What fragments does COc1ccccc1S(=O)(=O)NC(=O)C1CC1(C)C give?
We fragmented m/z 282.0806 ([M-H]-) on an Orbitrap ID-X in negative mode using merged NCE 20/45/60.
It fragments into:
Mass	I [%]	annotation
41.9981	11	CNO-
77.9652	6	NO2S-
78.9730	4	HNO2S-
79.9809	3	H2NO2S-
107.0375	21
108.0214	21
123.0447	2
153.9966	6	C6H4NO2S-
186.0226	41	C7H8NO3S-
282.0802	100	C13H16NO4S-
